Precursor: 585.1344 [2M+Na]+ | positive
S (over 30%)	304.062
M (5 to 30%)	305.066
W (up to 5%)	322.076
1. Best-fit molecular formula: C13H15NO4S
2. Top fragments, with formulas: 304.062 C13H15NNaO4S+
3. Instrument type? Bruker timsTOF Pro 2
4. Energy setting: 20 eV
5. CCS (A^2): 240.9
